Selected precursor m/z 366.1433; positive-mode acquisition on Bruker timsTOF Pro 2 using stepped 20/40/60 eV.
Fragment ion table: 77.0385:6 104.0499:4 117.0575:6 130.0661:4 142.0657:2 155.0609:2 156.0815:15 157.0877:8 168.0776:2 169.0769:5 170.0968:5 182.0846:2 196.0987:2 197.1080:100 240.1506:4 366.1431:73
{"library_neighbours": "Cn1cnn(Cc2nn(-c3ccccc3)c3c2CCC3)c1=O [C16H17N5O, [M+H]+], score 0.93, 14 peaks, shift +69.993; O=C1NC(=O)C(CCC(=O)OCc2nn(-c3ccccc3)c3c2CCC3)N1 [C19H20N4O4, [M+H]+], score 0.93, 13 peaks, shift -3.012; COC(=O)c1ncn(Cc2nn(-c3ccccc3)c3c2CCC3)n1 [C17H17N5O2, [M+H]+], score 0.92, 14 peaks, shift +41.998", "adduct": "[M+Na]+", "candidate_formulas": "C18H21N3O4 (+2.5 ppm), C14H25F3NO3P (+4.9 ppm), C19H22FN3S (+6.5 ppm); 50 CHNOPSFCl formulas within 10 ppm", "formula": "C18H21N3O4", "smiles": "COC(=O)N(C)CC(=O)OCc1nn(-c2ccccc2)c2c1CCC2"}
